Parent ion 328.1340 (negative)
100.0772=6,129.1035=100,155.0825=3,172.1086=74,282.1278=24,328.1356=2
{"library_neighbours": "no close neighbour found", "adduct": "[M+HCOO]-", "neutral_mass": "283.1354", "candidate_formulas": "C13H21N3O2S (+1.2 ppm), C12H23ClFNO3 (+2.6 ppm), C11H26NO3PS (-4.6 ppm), C14H22NO3P (+7.3 ppm), C9H21N3O7 (-7.6 ppm); 21 CHNOPSFCl formulas within 10 ppm", "formula": "C13H21N3O2S", "smiles": "CC(C)C(=O)NCCNC(=O)NCCc1cccs1", "instrument": "Bruker timsTOF Pro 2", "collision_energy": "stepped 20/40/60 eV", "ccs": "181.8"}
